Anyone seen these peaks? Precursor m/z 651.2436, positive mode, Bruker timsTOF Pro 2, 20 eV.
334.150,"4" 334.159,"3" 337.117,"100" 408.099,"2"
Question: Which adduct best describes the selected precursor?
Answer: [2M+Na]+
Question: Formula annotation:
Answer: C17H18N2O4
